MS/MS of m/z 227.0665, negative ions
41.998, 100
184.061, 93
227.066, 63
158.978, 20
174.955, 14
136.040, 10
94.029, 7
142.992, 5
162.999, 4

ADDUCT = [M-H]-
FORMULA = C9H12N2O5
DIAGNOSTIC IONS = 41.998 = cyanate
CLASS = Nucleosides, nucleotides, and analogues > Pyrimidine nucleosides > Pyrimidine 2-deoxyribonucleosides
NP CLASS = Carbohydrates; Nucleosides
NAME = 2'-DEOXYURIDINE
SMILES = O=c1ccn(C2CC(O)C(CO)O2)c(=O)[nH]1
REPORTED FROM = Homo sapiens, Escherichia coli
INSTRUMENT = Orbitrap ID-X
COLLISION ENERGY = 15% (normalized)
